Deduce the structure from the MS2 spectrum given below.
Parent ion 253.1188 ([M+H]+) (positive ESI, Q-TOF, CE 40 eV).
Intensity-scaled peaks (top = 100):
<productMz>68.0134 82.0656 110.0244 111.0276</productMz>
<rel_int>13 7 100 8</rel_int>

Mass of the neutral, [M+H]+ basis: 253.1188 - 1.0073 = 252.1115 Da
My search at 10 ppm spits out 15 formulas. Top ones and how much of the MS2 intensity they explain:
C12H16N2O4 +2.0 ppm, 94%
C9H17FN2O5 -2.5 ppm, 90%
C10H18F2N2OS +2.9 ppm, 22%
C13H12N6 -3.3 ppm, 15%
Most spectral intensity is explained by C12H16N2O4; it sits at +2.0 ppm with RDBE 6.
Here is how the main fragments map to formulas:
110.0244 C5H4NO2+, loss of C7H13NO2
82.0656 C5H8N+, loss of C7H9NO4
68.0134 C3H2NO+, loss of C9H15NO3
Possible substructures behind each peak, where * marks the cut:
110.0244 *C(=O)c1ncoc1C
82.0656 *C1CCN(*)CC1
68.0134 *c1ncoc1*
All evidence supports C12H16N2O4 with the connectivity Cc1ocnc1C(=O)N1CCC(CC(=O)O)CC1.
